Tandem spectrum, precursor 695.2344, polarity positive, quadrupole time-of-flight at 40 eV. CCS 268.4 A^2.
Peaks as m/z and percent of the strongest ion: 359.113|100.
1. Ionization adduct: [2M+Na]+
2. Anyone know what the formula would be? C18H16N4O3
3. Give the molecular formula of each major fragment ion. 359.113 C18H16N4NaO3+
